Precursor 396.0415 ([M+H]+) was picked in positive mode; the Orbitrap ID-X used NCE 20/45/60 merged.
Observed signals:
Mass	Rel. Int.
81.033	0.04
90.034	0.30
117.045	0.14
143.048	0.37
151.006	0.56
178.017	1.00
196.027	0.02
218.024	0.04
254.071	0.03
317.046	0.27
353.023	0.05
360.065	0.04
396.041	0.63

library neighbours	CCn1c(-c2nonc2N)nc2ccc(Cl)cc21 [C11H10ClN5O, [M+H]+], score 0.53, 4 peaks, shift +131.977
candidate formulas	C19H11Cl2N5O (+0.4 ppm), C18H11ClN5O2P (+0.8 ppm), C9H11ClF5N7OS (-3.1 ppm), C10H18FNO10S2 (-3.5 ppm); 104 CHNOPSFCl formulas within 5 ppm
formula	C19H11Cl2N5O
fragments	360.065 C19H11ClN5O+
neutral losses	ClH (hydrogen chloride) to 360.065
smiles	c1cccc2nc(Cl)c3nnc(-c4cc5cc(OC)ccc5nc4Cl)n3c12
name	STING Agonist 1a
